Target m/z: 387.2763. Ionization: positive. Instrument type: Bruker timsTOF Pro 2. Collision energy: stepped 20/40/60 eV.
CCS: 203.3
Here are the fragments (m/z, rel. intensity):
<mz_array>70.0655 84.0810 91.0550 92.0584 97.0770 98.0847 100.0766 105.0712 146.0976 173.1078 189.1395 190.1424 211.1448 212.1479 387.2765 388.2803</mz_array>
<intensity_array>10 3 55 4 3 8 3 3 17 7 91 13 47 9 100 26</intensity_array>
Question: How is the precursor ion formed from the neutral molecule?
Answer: [M+H]+
Question: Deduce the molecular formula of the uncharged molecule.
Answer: C22H34N4O2
Question: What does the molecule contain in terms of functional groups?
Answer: amide; tertiary amine; benzene ring; piperazine; morpholine; pyrrolidine
Question: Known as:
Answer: 2-(4-benzylpiperazin-1-yl)-1-[(2S)-2-[(morpholin-4-yl)methyl]pyrrolidin-1-yl]ethan-1-one
Question: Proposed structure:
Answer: O=C(CN1CCN(Cc2ccccc2)CC1)N1CCCC1CN1CCOCC1
